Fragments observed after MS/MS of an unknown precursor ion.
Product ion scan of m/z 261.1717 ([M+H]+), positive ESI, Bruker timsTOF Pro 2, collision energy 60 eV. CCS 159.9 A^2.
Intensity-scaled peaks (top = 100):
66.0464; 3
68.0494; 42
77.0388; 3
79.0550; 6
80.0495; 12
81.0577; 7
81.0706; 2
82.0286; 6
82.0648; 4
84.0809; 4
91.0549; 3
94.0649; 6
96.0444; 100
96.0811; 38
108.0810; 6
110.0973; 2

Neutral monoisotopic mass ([M+H]+): 261.1717 - 1.0073 = 260.1644 Da
Elemental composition C14H20N4O (+2.7 ppm, RDBE 7), picked from 8 formulas within 10 ppm.
Annotated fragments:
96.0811 C6H10N+, loss of C8H11N3O
96.0444 C5H6NO+, loss of C9H15N3
81.0577 C5H7N+, loss of C9H14N3O
80.0495 C5H6N+, loss of C9H15N3O
68.0494 C4H6N+, loss of C10H15N3O
Final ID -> Cc1cnn(CC2CCCN2Cc2cc(C)no2)c1 | C14H20N4O
